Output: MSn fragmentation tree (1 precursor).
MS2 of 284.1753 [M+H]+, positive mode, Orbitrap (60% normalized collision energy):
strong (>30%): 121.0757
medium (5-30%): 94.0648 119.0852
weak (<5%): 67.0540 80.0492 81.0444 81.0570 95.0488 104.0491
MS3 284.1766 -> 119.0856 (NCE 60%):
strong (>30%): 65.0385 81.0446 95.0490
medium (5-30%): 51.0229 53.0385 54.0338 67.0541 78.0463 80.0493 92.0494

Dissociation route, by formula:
C17H22N3O+ -(C8H11N3O)-> C9H11+
Formula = C17H21N3O
Smiles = CCc1cccc(CC(=O)NC2CCCc3cn[nH]c32)c1
